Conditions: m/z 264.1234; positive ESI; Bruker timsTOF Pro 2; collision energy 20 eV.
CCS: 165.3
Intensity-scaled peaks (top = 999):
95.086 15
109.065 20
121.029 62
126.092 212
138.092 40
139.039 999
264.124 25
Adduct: [M+H]+
Neutral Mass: 263.1158
Precursor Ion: C14H18NO4+
Fragments: 139.039 C7H7O3+, 138.092 C8H12NO+, 126.092 C7H12NO+, 121.029 C7H5O2+
Formula: C14H17NO4
Rdbe: 7
Groups: carboxylic acid, amide, furan
Smiles: C1C=CC(CC(=O)NCc2cc(C(=O)O)c(C)o2)C1
